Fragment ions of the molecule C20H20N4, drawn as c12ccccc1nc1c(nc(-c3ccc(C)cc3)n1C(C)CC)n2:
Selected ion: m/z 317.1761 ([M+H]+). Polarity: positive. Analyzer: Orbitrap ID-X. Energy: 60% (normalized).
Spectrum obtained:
'117.0442','3'
'118.0647','8'
'144.0552','15'
'167.0852','6'
'261.1134','100' (C16H13N4+)
